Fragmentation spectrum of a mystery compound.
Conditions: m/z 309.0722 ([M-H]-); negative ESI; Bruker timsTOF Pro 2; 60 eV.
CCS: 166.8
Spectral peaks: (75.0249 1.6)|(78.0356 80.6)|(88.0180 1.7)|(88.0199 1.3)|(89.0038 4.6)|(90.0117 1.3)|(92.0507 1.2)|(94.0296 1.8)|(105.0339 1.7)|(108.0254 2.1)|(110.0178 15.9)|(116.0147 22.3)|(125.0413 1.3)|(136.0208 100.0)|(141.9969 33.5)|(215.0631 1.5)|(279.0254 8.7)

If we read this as [M-H]-, the neutral should be 309.0722 + 1.0073 = 310.0795 Da.
Within 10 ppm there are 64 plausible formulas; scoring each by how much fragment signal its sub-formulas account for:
C12H9F3N6O +1.6 ppm, 100%
C9H10F4N6O2 -2.1 ppm, 100%
C14H15FN2O3S +2.4 ppm, 100%
C10H14F3N4O2P -3.8 ppm, 100%
C8H16FN6O2PS +5.7 ppm, 100%
No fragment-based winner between C14H15FN2O3S and C12H9F3N6O; C14H15FN2O3S is assigned (+2.4 ppm, RDBE 8).
Interpretation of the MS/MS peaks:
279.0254 C12H8FN2O3S-, loss of C2H6
141.9969 C5H4NO2S-, loss of C9H10FNO
110.0178 C6H3FO-, loss of C8H11N2O2S
89.0038 C6HO-, loss of C8H13FN2O2S
Substructures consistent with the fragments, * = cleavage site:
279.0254 *Oc1ccc(C(*)NS(=O)(=O)c2cccnc2)cc1F
141.9969 *S(=O)(=O)c1cccnc1
110.0178 *Oc1ccc(*)cc1F
Annotation: O=S(=O)(NC(C)c1ccc(OC)c(F)c1)c1cccnc1, C14H15FN2O3S
